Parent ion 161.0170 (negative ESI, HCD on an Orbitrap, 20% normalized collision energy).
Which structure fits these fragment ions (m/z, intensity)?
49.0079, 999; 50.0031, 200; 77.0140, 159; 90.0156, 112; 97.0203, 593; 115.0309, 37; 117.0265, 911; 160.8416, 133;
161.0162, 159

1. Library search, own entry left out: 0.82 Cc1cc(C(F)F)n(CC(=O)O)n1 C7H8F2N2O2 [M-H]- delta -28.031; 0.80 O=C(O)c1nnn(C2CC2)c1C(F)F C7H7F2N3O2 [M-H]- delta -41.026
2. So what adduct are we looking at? [M-H]-
3. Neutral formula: C5H4F2N2O2
